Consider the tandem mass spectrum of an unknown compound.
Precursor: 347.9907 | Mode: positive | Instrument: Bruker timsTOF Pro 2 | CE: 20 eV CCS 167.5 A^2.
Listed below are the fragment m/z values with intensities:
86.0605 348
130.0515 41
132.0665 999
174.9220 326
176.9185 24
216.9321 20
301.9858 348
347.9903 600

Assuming [M+H]+, what neutral mass results? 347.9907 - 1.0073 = 346.9834 Da.
Elemental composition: C12H14BrNO4S, +2.1 ppm, RDBE 6.
Explained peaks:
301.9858 C11H13BrNO2S+, loss of formic acid (or H2O + CO) (CH2O2)
174.9220 C5H4BrS+, loss of C7H11NO4
132.0665 C5H10NO3+, loss of C7H5BrOS
130.0515 C5H8NO3+, loss of C7H7BrOS
86.0605 C4H8NO+, loss of C8H7BrO3S
Putative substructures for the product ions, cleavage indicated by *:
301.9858 *C1CN(C(=O)CCc2cc(Br)cs2)CCO1
174.9220 *Cc1cc(Br)cs1
132.0665 *N1CCOC(C(=O)O)C1
130.0515 *N1CCOC(C(=O)O)C1
With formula C12H14BrNO4S, the structure that explains the spectrum is O=C(O)C1CN(C(=O)CCc2cc(Br)cs2)CCO1.
